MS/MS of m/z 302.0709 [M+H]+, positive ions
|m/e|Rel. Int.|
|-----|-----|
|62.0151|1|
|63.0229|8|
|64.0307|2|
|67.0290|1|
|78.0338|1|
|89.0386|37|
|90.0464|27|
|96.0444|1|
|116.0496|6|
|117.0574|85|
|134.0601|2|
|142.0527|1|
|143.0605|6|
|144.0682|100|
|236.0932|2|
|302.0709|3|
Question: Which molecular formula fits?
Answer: C13H11N5O2S
Question: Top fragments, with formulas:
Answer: 144.0682 C9H8N2+, 143.0605 C9H7N2+
Question: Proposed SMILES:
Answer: Nc1ncc(S(=O)(=O)Nc2cccc3cccnc23)cn1
Question: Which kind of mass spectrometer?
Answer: Orbitrap ID-X, MSn scans merged into one pseudo-MS2
Question: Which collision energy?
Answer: stepped or merged NCE 20/30/40/60
